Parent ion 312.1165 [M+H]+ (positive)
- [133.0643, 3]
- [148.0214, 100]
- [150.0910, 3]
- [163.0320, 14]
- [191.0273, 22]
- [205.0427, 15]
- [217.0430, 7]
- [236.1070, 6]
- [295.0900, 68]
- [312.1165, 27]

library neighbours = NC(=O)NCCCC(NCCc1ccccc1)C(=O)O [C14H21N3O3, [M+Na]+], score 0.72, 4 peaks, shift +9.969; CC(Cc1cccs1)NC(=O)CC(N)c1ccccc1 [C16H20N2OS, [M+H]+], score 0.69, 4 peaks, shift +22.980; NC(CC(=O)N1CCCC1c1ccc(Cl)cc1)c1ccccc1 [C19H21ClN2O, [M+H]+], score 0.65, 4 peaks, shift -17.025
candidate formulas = C17H17N3OS (0.0 ppm), C9H19ClFN7S (-1.0 ppm), C13H20ClF2NO3 (-2.4 ppm); 18 CHNOPSFCl formulas within 5 ppm
formula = C17H17N3OS
fragments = 295.0900 C17H15N2OS+, 205.0427 C10H9N2OS+, 191.0273 C9H7N2OS+, 163.0320 C8H7N2S+, 148.0214 C8H6NS+
groups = methoxy; benzene ring
smiles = COc1cccc(C2=NN(C(N)=S)C(c3ccccc3)C2)c1
name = 3-(3-methoxyphenyl)-5-phenyl-4,5-dihydro-1H-pyrazole-1-carbothioamide
instrument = Orbitrap ID-X
collision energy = NCE 20
